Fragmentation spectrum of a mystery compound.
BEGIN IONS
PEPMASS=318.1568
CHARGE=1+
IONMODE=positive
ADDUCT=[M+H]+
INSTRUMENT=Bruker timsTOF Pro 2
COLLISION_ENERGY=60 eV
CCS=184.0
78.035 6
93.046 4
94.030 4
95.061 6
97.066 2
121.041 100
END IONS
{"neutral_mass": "317.1488", "precursor_ion": "C15H20N5O3+", "fragments": "121.041 C6H5N2O+; 95.061 C5H7N2+; 78.035 C5H4N+", "formula": "C15H19N5O3", "rdbe": "9", "groups": "urea, pyridine", "smiles": "Cc1noc(C(NC(=O)Nc2cccnc2)C2CCOCC2)n1"}
